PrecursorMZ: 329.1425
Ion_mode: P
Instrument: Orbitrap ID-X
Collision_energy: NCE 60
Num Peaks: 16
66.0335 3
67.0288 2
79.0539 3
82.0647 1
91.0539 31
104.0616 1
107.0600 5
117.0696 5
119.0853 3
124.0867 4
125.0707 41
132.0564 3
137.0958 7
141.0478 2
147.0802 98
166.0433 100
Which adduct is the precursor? [M+H]+. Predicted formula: C17H20N4OS. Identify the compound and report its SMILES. Cc1cc(C)nc(NC(=S)NC(=O)c2ccc(C(C)C)cc2)n1.
